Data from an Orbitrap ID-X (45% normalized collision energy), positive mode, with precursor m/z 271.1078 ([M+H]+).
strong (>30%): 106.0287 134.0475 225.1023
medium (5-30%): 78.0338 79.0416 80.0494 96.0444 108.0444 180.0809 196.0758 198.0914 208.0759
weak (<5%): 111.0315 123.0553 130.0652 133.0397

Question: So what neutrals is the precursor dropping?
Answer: CH2O2 (formic acid (or H2O + CO)) to 225.1023
Question: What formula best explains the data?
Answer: C15H14N2O3
Question: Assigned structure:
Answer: O=C(NC(Cc1ccccc1)C(=O)O)c1cccnc1
